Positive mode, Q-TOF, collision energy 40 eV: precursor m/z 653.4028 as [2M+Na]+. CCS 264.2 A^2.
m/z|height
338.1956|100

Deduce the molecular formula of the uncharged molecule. C17H25N5O
